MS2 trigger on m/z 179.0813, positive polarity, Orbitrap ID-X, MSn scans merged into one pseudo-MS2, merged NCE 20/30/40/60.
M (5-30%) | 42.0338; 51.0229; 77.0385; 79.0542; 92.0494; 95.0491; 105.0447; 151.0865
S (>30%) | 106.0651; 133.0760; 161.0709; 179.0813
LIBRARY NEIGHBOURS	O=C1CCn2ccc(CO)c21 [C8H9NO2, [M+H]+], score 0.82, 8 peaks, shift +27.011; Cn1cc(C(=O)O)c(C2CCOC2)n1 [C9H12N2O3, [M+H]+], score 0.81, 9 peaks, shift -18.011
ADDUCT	[M+H]+
FORMULA	C9H10N2O2
FRAGMENTS	161.0709 C9H9N2O+, 133.0760 C8H9N2+, 106.0651 C7H8N+
SMILES	Nc1ncc2c(c1C(=O)O)CCC2
